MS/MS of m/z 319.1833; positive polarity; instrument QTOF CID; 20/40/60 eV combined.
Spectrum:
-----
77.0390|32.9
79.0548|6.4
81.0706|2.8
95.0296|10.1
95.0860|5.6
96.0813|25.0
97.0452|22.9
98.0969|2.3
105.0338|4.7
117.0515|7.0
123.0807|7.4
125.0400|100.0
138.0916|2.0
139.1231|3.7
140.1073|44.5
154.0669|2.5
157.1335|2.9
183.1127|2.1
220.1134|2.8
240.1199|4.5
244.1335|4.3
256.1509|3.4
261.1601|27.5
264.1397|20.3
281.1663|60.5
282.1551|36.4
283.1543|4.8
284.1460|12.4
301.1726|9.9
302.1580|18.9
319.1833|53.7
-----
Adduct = [M+H]+
Formula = C15H24F2N2O3
Precursor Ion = C15H25F2N2O3+
Fragments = 282.1551 C15H20F2N2O+, 281.1663 C15H22FN2O2+, 261.1601 C15H21N2O2+, 140.1073 C8H14NO+, 125.0400 C7H6FO+, 97.0452 C6H6F+, 96.0813 C6H10N+, 77.0390 C6H5+
Smiles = NC(=O)CC1CCCN(C(=O)C(F)(F)C2(O)CCCC2)CC1
